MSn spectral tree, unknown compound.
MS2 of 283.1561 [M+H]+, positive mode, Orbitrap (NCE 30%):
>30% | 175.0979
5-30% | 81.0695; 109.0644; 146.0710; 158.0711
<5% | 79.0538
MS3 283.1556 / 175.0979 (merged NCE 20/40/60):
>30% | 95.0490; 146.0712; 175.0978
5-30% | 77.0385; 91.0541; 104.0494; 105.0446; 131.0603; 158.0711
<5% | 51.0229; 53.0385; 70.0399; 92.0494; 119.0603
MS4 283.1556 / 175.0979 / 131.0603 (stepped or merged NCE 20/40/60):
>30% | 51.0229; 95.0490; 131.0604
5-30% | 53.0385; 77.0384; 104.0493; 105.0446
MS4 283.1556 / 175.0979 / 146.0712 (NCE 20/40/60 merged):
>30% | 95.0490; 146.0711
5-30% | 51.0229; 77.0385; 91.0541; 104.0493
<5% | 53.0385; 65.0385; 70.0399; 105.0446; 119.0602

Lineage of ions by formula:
C16H19N4O+, minus C7H8O gives C9H11N4+, minus CH4N2 gives C8H7N2+
C16H19N4O+, minus C7H8O gives C9H11N4+, minus CH3N gives C8H8N3+
{"formula": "C16H18N4O", "smiles": "O=C(NCc1nncn1-c1ccccc1)C1CC12CCC2"}
